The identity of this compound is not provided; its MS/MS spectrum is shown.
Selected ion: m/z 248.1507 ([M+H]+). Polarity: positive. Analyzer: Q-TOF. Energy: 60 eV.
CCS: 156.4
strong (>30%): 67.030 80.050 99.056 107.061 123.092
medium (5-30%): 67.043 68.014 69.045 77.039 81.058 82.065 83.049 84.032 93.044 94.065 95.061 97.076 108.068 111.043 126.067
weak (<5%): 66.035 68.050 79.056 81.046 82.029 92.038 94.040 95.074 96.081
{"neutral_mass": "247.1433", "precursor_ion": "C12H18N5O+", "fragments": "126.067 C5H8N3O+, 123.092 C7H11N2+, 111.043 C4H5N3O+, 108.068 C6H8N2+, 107.061 C6H7N2+, 97.076 C5H9N2+, 80.050 C5H6N+, 67.030 C3H3N2+", "formula": "C12H17N5O", "rdbe": "7", "groups": "methoxy, aniline nitrogen, pyrazole, pyrimidine", "smiles": "COc1cc(NC(C)c2cn(C)nc2C)ncn1"}
